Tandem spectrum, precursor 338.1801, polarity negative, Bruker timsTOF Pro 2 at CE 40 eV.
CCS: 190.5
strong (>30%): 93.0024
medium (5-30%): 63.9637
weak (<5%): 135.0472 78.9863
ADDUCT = [M-H]-
FORMULA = C18H29NO3S
PRECURSOR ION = C18H28NO3S-
FRAGMENTS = 135.0472 C5H11O2S-, 93.0024 C2H5O2S-, 63.9637 O2S-
GROUPS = amide, sulfone, benzene ring
SMILES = CCCS(=O)(=O)C(C)C(=O)NCCc1ccc(C(C)(C)C)cc1
